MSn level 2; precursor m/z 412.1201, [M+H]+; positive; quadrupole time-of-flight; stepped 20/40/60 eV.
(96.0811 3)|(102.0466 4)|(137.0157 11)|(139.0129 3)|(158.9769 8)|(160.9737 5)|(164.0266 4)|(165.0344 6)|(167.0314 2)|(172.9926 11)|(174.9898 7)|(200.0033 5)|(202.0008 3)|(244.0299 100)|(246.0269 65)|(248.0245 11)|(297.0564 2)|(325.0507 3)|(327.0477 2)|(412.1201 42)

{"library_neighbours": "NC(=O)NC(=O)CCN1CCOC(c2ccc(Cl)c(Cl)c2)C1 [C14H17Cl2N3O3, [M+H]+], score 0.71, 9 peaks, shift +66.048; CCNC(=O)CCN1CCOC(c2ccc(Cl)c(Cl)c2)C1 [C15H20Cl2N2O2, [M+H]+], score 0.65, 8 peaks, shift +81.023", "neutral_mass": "411.1116", "formula": "C19H23Cl2N3O3", "fragments": "325.0507 C15H15Cl2N2O2+; 244.0299 C11H12Cl2NO+; 200.0033 C9H8Cl2N+; 164.0266 C9H7ClN+; 158.9769 C7H5Cl2+", "rdbe": "9", "smiles": "O=C(NC1CCN(C2CC2)C1=O)C(c1cc(Cl)cc(Cl)c1)N1CCOCC1"}
